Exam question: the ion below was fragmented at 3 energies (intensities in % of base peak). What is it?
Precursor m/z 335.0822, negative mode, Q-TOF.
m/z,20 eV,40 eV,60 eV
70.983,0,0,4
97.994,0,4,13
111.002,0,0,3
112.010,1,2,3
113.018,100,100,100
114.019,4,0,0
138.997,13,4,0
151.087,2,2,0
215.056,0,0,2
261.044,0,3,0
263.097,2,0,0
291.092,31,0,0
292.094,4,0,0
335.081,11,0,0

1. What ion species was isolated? [M-H]-
2. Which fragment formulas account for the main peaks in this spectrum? 291.092 C13H15N4O2S-; 138.997 C5H3N2OS-; 113.018 C4H5N2S-
3. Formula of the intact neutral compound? C14H16N4O4S
4. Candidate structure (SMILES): CCc1n[nH]c(=O)c(C(=O)NCc2nc(C(=O)O)cs2)c1CC
5. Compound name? 2-{[(5,6-diethyl-3-oxo-2,3-dihydropyridazin-4-yl)formamido]methyl}-1,3-thiazole-4-carboxylic acid
